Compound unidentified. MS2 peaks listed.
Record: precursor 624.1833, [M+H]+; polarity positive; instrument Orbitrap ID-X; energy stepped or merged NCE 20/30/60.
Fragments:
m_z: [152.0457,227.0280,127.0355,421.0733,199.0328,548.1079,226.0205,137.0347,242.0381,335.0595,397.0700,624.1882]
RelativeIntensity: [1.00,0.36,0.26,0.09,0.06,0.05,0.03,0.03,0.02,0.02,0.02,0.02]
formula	C29H27F2N7O5S
groups	methoxy; tertiary amine; urea; benzene ring; thiophene; pyrimidine; aryl fluoride
smiles	c12c(CN(C)C)c(-c3ccc(NC(=O)NOC)cc3)sc1n(Cc1c(F)cccc1F)c(=O)n(-c1ccc(OC)nn1)c2=O
name	Relugolix
